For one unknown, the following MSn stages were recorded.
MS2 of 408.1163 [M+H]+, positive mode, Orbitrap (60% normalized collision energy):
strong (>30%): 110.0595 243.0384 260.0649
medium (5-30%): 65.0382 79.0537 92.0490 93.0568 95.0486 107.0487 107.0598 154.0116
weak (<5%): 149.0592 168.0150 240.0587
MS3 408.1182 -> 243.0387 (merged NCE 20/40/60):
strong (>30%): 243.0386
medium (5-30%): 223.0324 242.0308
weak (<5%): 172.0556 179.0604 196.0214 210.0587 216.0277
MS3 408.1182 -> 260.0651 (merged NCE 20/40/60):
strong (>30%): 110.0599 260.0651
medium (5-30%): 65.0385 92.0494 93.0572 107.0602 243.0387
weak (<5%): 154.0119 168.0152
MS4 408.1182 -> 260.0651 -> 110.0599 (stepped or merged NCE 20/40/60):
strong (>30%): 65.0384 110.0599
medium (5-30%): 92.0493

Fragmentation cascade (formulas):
C22H19FN3O2S+ -(C9H11NO2)-> C13H8FN2S+
C22H19FN3O2S+ -(C9H8O2)-> C13H11FN3S+
- Assigned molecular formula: C22H18FN3O2S
- Report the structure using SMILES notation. s1c(N(Cc2ccccn2)C(=O)CCOc2ccccc2)nc2c(F)cccc12
